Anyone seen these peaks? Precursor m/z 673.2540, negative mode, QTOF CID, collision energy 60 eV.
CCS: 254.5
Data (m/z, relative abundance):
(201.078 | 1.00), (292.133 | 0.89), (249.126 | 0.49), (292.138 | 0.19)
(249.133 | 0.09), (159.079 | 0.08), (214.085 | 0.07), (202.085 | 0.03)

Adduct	[2M-H]-
Neutral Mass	337.1314
Formula	C20H19NO4
Precursor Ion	C40H37N2O8-
Fragments	292.133 C19H18NO2-
Smiles	Cc1ccc2c(CC(=O)NC(C(=O)O)c3ccccc3)coc2c1C
